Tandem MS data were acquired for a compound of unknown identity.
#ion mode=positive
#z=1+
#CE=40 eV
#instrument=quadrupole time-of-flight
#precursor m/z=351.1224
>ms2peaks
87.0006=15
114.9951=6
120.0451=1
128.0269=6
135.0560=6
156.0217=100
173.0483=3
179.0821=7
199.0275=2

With [M+H]+ as the ion type, we get M = 351.1224 - 1.0073 = 350.1151.
Of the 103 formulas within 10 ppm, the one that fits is C16H19ClN4O3 (+1.6 ppm, RDBE 9).
Given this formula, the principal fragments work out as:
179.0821 C9H11N2O2+, loss of C7H9ClN2O
156.0217 C7H7ClNO+, loss of C9H13N3O2
135.0560 C7H7N2O+, loss of C9H13ClN2O2
128.0269 C6H7ClN+, loss of C10H13N3O3
Here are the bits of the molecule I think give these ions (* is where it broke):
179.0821 *C(=O)c1n[nH]c2c1CC(C)OC2C
156.0217 *Cc1cnc(OC)c(Cl)c1
128.0269 *Cc1cnc(*)c(Cl)c1
Structure: O1C(C)Cc2c(C(=O)NCc3cnc(OC)c(Cl)c3)n[nH]c2C1C (C16H19ClN4O3).
